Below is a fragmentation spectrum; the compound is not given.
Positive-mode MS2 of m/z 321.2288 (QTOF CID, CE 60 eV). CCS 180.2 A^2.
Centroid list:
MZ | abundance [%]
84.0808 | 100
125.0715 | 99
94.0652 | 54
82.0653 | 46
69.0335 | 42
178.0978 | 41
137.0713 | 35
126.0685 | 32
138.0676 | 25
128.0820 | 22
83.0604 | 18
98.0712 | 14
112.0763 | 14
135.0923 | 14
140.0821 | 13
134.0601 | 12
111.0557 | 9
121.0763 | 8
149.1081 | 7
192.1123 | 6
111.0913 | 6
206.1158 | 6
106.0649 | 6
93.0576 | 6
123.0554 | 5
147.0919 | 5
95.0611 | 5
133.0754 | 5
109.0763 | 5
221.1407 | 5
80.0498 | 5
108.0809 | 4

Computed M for [M+H]+: 321.2288 - 1.0073 = 320.2215
The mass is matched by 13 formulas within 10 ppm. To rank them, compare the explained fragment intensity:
C17H28N4O2 +0.9 ppm, 100%
C13H24N10 +9.3 ppm, 73%
C10H25FN10O +5.7 ppm, 71%
C10H28N10S -1.2 ppm, 60%
C17H28N4O2 accounts for m/z 138.0676 as C6H8N3O+, something the runner-up C13H24N10 cannot do.
best_formula=C17H28N4O2 ppm_error=+0.9 rdbe=6
What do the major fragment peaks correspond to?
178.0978 C9H12N3O+, loss of C8H17NO
137.0713 C7H9N2O+, loss of C10H20N2O
125.0715 C6H9N2O+, loss of C11H20N2O
94.0652 C6H8N+, loss of C11H21N3O2
84.0808 C5H10N+, loss of C12H19N3O2
82.0653 C5H8N+, loss of C12H21N3O2
69.0335 C4H5O+, loss of C13H24N4O
Proposed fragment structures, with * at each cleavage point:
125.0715 *NC(=O)C1CCN(C)C1
84.0808 *C1CCN(C)C1
82.0653 *C1CCN(C)C1
Result: N-(2-cyclohexyl-1,5-dimethyl-3-oxo-2,3-dihydro-1H-pyrazol-4-yl)-1-methylpyrrolidine-3-carboxamide | C17H28N4O2 | Cc1c(NC(=O)C2CCN(C)C2)c(=O)n(C2CCCCC2)n1C
